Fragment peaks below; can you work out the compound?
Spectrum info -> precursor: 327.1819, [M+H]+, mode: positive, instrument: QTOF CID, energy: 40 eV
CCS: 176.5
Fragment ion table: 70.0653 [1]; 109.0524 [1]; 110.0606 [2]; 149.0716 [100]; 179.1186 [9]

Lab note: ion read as [M+H]+, so M = 327.1819 - 1.0073 = 326.1746 Da.
Candidate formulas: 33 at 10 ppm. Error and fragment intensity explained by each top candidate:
C11H22N10S -1.0 ppm, 100%
C18H22N4O2 +1.1 ppm, 100%
C15H23FN4O3 -2.4 ppm, 100%
C13H23ClN8 +3.7 ppm, 100%
C16H27N2O3P -4.0 ppm, 100%
Tie-break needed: C18H22N4O2 = C11H22N10S on fragment coverage. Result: C18H22N4O2 (+1.1 ppm, RDBE 10).
Subformula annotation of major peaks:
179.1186 C10H15N2O+, loss of C8H8N2O
149.0716 C8H9N2O+, loss of C10H14N2O
Cleaved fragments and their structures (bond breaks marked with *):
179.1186 *N1CCC(OCc2ccncc2)C1
149.0716 *C(=O)c1[nH]nc2c1CCCC2
Solution: 3-{3-[(pyridin-4-yl)methoxy]pyrrolidine-1-carbonyl}-4,5,6,7-tetrahydro-2H-indazole (C18H22N4O2), SMILES O=C(c1[nH]nc2c1CCCC2)N1CCC(OCc2ccncc2)C1.
